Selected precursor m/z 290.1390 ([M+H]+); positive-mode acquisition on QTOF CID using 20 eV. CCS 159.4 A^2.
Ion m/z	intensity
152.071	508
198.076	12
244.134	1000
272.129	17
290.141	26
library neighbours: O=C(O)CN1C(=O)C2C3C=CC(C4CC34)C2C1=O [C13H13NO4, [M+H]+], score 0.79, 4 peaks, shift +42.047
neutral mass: 289.1314
formula: C16H19NO4
fragments: 244.134 C15H18NO2+, 152.071 C8H10NO2+
smiles: C12C(=O)N(C(C(=O)O)C(C)C)C(=O)C1C1C=CC2C2CC12
